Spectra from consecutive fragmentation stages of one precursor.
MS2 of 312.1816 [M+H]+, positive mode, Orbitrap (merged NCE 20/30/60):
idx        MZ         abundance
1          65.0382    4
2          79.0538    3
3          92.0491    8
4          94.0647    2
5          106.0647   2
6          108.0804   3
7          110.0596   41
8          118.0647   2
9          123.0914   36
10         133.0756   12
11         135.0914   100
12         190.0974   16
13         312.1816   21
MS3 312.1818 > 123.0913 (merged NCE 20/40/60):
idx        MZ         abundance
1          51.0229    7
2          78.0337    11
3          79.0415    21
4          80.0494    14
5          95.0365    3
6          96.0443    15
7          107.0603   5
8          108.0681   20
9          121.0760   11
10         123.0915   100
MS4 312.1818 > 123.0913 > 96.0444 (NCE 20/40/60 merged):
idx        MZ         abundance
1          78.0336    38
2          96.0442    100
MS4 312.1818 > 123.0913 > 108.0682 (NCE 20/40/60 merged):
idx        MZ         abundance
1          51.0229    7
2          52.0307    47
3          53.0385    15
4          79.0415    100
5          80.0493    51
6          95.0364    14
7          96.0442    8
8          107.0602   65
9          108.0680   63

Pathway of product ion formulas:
C17H22N5O+ -(C10H11N3O)-> C7H11N2+ -(CH3)-> C6H8N2+
Q: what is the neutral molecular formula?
C17H21N5O
Structural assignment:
CN(C)c1ncccc1CNC(=O)c1ncnc2c1CCCC2
